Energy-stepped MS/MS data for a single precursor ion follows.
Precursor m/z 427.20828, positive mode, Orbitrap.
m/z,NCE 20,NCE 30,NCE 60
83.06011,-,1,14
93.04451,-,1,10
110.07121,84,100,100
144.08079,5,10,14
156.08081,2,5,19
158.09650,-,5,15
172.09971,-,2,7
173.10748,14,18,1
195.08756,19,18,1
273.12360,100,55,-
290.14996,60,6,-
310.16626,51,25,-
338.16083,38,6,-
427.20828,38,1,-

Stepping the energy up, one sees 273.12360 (C15H17N2O3+) lose its lead to 110.07121 (C5H8N3+).
Adduct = [M+H]+
Fragments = 338.16083 C18H20N5O2+; 310.16626 C17H20N5O+; 290.14996 C15H20N3O3+; 273.12360 C15H17N2O3+; 195.08756 C8H11N4O2+; 173.10748 C11H13N2+; 158.09650 C11H12N+; 156.08081 C11H10N+
Formula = C21H26N6O4
Smiles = Cc1[nH]c2ccccc2c1CC(NC(=O)C(N)Cc1cnc[nH]1)C(=O)NC(C)C(=O)O
Name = His-[D-2-ME-Trp]-Ala
